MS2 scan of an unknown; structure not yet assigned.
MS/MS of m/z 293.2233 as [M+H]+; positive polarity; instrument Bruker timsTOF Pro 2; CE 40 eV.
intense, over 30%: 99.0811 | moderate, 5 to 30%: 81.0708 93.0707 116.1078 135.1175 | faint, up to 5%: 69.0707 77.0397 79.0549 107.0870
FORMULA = C17H28N2O2
RDBE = 5
GROUPS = urea
SMILES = O=C(NCC1CCOCC1)NC1CC2CC1C1CCCC21
